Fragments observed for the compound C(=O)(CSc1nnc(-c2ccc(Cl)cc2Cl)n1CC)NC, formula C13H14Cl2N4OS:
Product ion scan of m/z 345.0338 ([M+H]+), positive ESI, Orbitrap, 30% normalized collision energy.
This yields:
170.9762|0.025,198.9821|0.086,226.9772|0.080,257.9650|0.070 C9H6Cl2N3S+,285.9603|0.044 C10H6Cl2N3OS+,313.9913|1.000 C12H10Cl2N3OS+,345.0332|0.131 C13H15Cl2N4OS+
